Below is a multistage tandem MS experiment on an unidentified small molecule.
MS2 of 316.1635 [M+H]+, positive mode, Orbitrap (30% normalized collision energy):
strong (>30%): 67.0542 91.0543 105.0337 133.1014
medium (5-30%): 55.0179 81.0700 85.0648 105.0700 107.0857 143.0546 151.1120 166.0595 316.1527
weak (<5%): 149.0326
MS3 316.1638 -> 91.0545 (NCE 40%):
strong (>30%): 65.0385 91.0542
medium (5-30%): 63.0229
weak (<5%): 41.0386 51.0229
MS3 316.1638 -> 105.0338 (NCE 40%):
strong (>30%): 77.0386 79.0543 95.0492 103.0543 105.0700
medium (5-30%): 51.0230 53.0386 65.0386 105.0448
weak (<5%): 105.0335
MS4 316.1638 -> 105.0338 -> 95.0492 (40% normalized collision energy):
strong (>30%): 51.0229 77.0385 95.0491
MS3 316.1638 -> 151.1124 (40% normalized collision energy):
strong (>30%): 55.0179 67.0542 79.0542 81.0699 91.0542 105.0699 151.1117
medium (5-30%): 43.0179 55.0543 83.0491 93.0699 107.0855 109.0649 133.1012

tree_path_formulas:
C15H21F3N3O+ -(C8H14F3N3O)-> C7H7+
C15H21F3N3O+ -(C8H16F3N3)-> C7H5O+
C15H21F3N3O+ -(C5H6F3N3)-> C10H15O+
formula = C15H20F3N3O
smiles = O=C(NCc1ncc(C(F)(F)F)[nH]1)C1CC1C1CCCCC1
name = 2-cyclohexyl-N-{[4-(trifluoromethyl)-1H-imidazol-2-yl]methyl}cyclopropane-1-carboxamide
